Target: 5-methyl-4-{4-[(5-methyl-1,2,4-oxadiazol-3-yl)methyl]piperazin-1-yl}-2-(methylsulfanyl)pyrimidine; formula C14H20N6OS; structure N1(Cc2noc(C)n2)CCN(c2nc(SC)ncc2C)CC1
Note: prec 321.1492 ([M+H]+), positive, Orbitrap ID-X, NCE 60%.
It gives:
Dominant [>30%] at m/z 182.075 [C8H12N3S+] / 208.090 [C10H14N3S+].
Intermediate [5-30%] at m/z 56.049 [C3H6N+] / 80.049 [C5H6N+] / 82.065 [C5H8N+] / 109.076 / 134.071 [C7H8N3+] / 135.091 / 136.087 [C7H10N3+] / 139.032 [C6H7N2S+] / 155.063 / 156.059 [C6H10N3S+] / 162.102 [C9H12N3+] / 166.043 [C7H8N3S+] / 167.064 [C8H11N2S+] / 180.059 [C8H10N3S+].
